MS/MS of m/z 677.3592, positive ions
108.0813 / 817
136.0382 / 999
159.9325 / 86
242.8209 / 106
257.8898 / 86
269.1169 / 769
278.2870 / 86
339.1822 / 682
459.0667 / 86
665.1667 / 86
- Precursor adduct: [2M+H]+
- Neutral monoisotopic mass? 338.1776
- What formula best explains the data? C16H26N4O2S
- Structure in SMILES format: C1CC1Cn1cc(S(=O)(=O)N2CCC3CCC32CN)nc1CC
- Which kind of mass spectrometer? Bruker timsTOF Pro 2
- Energy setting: 60 eV
- Collision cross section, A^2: 253.2
